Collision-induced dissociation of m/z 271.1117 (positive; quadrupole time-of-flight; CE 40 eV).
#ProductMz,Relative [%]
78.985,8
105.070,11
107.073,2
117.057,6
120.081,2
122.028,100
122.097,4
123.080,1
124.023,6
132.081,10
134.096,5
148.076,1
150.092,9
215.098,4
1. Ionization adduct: [M+H]+
2. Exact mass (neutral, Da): 270.1038
3. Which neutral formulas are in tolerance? C12H18N2O3S (+2.3 ppm), C7H13F3N6O2 (-2.9 ppm), C8H17F2N4O2P (-4.8 ppm), C9H16F2N2O5 (+6.3 ppm); 27 CHNOPSFCl formulas within 10 ppm
4. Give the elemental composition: C12H18N2O3S
5. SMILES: Cc1cccc(C)c1NC(=O)CN(C)S(C)(=O)=O
